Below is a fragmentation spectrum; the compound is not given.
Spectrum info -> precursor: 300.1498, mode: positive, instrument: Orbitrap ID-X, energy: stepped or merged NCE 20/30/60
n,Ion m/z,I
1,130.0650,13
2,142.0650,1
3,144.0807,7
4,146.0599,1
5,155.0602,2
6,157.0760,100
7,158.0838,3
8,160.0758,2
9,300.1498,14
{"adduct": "[M+H]+", "formula": "C20H17N3", "name": "bis(quinolylmethyl)amine", "smiles": "c1ccc2nc(CNCc3ccc4ccccc4n3)ccc2c1"}
